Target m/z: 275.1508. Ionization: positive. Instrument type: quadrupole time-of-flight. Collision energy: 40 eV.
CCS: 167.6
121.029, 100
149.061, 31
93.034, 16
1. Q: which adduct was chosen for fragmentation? [M+H]+
2. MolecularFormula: C14H18N4O2
3. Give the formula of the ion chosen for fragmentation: C14H19N4O2+
4. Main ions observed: 149.061 C9H9O2+, 121.029 C7H5O2+, 93.034 C6H5O+
5. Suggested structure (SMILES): n1cnn(C)c1CN(C)C(=O)c1ccc(OCC)cc1
